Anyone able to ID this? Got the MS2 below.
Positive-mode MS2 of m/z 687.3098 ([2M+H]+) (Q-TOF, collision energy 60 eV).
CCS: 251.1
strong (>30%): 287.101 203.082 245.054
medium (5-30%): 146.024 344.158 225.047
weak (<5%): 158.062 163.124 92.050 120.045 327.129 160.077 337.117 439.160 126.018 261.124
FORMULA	C16H20F3N3O2
GROUPS	amide; urea; benzene ring; trifluoromethyl
SMILES	CCCN(CC(F)(F)F)C(=O)c1cccc(NC(=O)NC2CC2)c1
